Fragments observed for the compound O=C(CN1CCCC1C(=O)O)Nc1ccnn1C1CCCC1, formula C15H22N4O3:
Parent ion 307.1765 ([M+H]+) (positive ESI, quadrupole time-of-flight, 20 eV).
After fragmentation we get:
DOMINANT (above 30% of base peak)	128.0712 [C6H10NO2+] 193.1089 [C9H13N4O+] 239.1143 [C10H15N4O3+] 307.1775 [C15H23N4O3+]
INTERMEDIATE (5-30%)	152.1190 [C8H14N3+] 261.1716 [C14H21N4O+]
MINOR (below 5%)	100.0767 [C5H10NO+]
CCS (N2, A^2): 169.9
